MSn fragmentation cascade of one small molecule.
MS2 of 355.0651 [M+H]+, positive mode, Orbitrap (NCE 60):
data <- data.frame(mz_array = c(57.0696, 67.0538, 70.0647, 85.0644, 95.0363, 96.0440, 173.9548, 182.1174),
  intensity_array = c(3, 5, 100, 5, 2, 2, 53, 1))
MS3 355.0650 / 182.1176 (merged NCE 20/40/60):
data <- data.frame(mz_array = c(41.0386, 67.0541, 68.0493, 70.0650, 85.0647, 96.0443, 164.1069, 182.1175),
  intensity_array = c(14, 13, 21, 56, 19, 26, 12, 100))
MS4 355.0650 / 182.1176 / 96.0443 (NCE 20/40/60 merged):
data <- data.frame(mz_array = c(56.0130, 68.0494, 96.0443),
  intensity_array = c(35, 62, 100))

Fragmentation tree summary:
C15H20BrN2O3+, minus C5H4BrNO gives C10H16NO2+, minus C5H10O gives C5H6NO+
1. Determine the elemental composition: C15H19BrN2O3
2. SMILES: O=C(C1CCOCC1)N1CCC(Oc2ccncc2Br)C1
